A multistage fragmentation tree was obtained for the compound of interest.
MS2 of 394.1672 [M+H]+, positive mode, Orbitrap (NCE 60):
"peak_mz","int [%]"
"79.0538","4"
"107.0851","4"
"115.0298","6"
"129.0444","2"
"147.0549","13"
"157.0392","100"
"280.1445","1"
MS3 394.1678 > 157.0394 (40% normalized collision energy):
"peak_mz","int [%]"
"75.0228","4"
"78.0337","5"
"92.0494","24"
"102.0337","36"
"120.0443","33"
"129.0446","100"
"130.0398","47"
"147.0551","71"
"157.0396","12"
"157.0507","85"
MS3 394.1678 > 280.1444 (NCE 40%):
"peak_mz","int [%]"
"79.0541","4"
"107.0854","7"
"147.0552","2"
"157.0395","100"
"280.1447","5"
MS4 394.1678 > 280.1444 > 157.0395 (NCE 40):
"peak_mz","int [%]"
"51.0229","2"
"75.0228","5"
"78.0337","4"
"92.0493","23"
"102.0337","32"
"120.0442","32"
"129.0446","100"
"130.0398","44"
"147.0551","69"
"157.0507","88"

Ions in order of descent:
C21H21FN5O2+ -(C12H16FN3O)-> C9H5N2O+
C21H21FN5O2+ -(C4H3FN2O)-> C17H18N3O+ -(C8H13N)-> C9H5N2O+
- Elemental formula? C21H20FN5O2
- SMILES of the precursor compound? O=C(c1ccc2nccnc2c1)N1CC2CCCC2(COc2ncc(F)cn2)C1
